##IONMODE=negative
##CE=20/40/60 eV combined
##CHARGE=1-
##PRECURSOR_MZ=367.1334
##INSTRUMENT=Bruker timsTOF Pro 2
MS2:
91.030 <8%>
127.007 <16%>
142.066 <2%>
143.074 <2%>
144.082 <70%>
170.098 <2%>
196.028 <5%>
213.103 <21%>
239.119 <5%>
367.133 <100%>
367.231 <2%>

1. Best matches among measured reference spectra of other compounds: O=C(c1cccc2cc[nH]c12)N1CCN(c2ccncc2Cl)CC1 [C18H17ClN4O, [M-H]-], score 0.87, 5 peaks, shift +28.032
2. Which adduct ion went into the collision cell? [M-H]-
3. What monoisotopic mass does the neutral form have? 368.1404
4. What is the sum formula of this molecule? C20H21ClN4O
5. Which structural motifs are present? amide; benzene ring; pyridine; indole; piperazine; aryl chloride
6. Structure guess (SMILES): Cc1ccc2[nH]c(C(=O)N3CCN(c4ncccc4Cl)CC3)cc2c1C
